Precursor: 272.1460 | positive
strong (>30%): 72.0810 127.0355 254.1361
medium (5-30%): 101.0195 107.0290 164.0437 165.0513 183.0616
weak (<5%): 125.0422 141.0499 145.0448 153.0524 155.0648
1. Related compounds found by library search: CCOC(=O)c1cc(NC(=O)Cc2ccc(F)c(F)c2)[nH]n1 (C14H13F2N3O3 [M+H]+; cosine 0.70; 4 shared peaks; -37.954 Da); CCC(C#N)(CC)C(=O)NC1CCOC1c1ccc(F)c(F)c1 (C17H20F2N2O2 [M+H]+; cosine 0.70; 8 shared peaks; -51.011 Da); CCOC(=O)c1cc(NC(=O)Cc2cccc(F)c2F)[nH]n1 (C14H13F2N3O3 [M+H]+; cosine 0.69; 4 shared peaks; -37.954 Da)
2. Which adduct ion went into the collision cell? [M+H]+
3. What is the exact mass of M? 271.1384
4. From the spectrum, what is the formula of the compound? C14H19F2NO2
5. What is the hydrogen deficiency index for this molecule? 5
6. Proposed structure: CC(C)(O)CNC(=O)CCCc1ccc(F)c(F)c1
7. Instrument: Bruker timsTOF Pro 2
8. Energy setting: 20/40/60 eV combined
9. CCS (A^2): 157.3
